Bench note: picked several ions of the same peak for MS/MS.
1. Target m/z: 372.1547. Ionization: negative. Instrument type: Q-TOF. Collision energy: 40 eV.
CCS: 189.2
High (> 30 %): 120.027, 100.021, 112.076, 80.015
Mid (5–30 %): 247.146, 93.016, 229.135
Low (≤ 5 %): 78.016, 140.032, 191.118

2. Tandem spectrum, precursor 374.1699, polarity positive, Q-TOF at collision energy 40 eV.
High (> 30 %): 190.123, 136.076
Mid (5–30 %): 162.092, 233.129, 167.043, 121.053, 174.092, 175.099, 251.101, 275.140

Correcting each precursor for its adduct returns 373.1620 from 372.1547 as [M-H]-; 373.1626 from 374.1699 as [M+H]+.
1. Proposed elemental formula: C17H22F3N3O3
2. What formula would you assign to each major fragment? from the [M+H]+ precursor, 190.123 C12H16NO+, 174.092 C11H12NO+, 167.043 C5H6F3N2O+, 162.092 C10H12NO+, 136.076 C8H10NO+
3. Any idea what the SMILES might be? COc1ccccc1N1CCC(NC(=O)CC(=O)NCC(F)(F)F)CC1
